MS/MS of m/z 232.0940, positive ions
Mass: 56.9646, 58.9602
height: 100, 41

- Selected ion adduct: [M+Na]+
- Candidate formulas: C9H17F2NS (-0.9 ppm), C11H15NO3 (-2.0 ppm), C6H16ClN5O (+2.1 ppm), C5H16N5O2P (+3.0 ppm)
- Candidate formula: C11H15NO3
- Instrument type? Orbitrap ID-X
- Collision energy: 60% (normalized)
